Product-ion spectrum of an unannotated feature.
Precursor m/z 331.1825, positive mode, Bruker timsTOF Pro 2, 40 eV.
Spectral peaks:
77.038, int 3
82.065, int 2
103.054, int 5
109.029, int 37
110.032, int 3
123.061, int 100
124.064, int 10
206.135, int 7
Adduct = [M+H]+
Precursor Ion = C19H24FN2O2+
Fragments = 206.135 C13H17FN+, 123.061 C8H8F+, 109.029 C6H5O2+, 103.054 C8H7+
Diagnostic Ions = 77.038 = phenyl
Formula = C19H23FN2O2
Groups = amide, tertiary amine, benzene ring, piperidine, furan, aryl fluoride
Smiles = Cc1ccc(F)cc1CN1CCC(NC(=O)c2ccoc2C)CC1
